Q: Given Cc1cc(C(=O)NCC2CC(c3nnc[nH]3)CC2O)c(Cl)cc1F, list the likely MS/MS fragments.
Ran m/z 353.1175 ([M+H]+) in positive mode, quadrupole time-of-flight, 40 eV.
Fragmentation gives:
133.0640   21
143.0067   77
148.0876   243
171.0014   999
